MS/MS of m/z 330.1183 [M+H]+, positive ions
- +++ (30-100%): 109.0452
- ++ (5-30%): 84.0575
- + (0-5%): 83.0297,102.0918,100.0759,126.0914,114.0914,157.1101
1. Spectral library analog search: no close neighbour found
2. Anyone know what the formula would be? C15H20FNO4S
3. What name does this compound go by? 2-[(2-fluorophenyl)methanesulfonyl]-N-[(oxolan-2-yl)methyl]propanamide
4. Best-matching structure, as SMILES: CC(C(=O)NCC1CCCO1)S(=O)(=O)Cc1ccccc1F
5. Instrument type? Bruker timsTOF Pro 2
6. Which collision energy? 40 eV
7. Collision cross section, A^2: 169.1
